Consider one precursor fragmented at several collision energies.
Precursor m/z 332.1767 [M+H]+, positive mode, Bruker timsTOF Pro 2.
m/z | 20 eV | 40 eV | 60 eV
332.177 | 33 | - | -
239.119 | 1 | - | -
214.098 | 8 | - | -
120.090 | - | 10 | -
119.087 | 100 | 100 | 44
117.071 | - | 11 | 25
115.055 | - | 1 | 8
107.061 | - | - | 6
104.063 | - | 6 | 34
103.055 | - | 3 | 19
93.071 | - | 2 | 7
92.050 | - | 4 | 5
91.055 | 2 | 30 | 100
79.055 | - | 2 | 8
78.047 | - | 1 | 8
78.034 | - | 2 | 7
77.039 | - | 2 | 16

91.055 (C7H7+) becomes the base peak at high energy, while 119.087 (C9H11+) holds that role at low energy.
Which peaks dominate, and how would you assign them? 119.087 C9H11+; 117.071 C9H9+; 104.063 C8H8+; 103.055 C8H7+; 91.055 C7H7+; 77.039 C6H5+. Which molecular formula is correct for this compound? C21H21N3O. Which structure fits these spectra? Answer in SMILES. CCc1ccc(CN(Cc2cccnc2)C(=O)c2ccccn2)cc1.
